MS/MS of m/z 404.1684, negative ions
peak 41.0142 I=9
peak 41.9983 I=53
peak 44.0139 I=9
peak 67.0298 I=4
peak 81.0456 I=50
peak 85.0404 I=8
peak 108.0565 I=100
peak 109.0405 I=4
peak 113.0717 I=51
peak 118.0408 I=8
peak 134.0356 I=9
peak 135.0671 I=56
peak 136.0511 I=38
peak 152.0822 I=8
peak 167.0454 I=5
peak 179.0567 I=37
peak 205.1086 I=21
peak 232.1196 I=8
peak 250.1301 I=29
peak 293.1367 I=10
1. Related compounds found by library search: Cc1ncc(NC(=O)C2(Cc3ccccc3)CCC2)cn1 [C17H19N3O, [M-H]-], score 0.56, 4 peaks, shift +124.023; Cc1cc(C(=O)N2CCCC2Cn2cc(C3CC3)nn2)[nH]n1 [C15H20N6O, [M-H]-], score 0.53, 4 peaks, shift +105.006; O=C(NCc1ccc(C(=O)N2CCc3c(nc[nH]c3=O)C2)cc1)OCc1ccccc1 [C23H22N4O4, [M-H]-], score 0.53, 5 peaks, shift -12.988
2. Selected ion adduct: [M-H]-
3. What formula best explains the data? C17H23N7O5
4. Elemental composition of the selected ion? C17H22N7O5-
5. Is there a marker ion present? 41.9983 = cyanate
6. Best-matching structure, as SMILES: C(=O)(C(Cc1cnc[nH]1)NC(=O)C1CC(=O)N(C)C(=O)N1)N1CCCC1C(N)=O
7. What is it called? Taltirelin
8. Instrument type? Orbitrap ID-X, MSn scans merged into one pseudo-MS2
9. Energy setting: NCE 20/30/40/60 merged
